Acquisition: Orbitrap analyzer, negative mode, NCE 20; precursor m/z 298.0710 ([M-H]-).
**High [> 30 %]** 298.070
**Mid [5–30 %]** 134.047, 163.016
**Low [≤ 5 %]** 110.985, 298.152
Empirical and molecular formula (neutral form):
C10H14N5O4P
Interpreted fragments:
163.016 C5H8O4P-; 134.047 C5H4N5-; 110.985 CH4O4P-
Which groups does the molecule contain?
imidazole; pyrimidine
Any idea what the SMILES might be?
Nc1ncc2ncn(CC3(OCP(=O)(O)O)CC3)c2n1
Identify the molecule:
Besifovir
